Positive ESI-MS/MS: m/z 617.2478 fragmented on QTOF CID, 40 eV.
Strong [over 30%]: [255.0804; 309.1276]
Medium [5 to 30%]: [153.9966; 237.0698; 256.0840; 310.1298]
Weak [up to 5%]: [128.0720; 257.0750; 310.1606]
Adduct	[2M+H]+
Formula	C15H20N2O3S
Fragments	153.9966 C6H4NO2S+
Name	5-[3-(cyclopropylmethoxy)piperidine-1-carbonyl]thiophene-2-carboxamide
Smiles	c1cc(C(=O)N2CCCC(OCC3CC3)C2)sc1C(N)=O
